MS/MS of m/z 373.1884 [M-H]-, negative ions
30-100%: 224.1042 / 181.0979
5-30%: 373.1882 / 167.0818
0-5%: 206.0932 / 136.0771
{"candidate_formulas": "C19H26N4O4 (+0.7 ppm), C12H23FN10O3 (+4.8 ppm), C15H32ClFN2O5 (-7.2 ppm), C17H33F3OS2 (+8.5 ppm); 60 CHNOPSFCl formulas within 10 ppm", "formula": "C19H26N4O4", "precursor_ion": "C19H25N4O4-", "fragments": "224.1042 C10H14N3O3-, 181.0979 C9H13N2O2-, 167.0818 C8H11N2O2-", "groups": "amide, imide, methoxy, urea, pyridine", "smiles": "N1C(=O)N(CC(=O)NCc2c(C)cc(C)nc2OC)C(=O)C12CCCCC2", "instrument": "Bruker timsTOF Pro 2", "collision_energy": "40 eV", "ccs": "189.3"}
